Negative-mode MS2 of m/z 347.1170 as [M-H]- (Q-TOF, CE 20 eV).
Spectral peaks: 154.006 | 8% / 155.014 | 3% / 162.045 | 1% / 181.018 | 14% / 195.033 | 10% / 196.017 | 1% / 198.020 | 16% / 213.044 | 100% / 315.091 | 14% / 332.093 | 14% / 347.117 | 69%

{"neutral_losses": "CH3 (a methyl radical) to 332.093; CH4O (methanol) to 315.091", "formula": "C18H21ClN2O3", "smiles": "COc1ccc(CCNC(=O)CNc2cc(Cl)ccc2OC)cc1"}
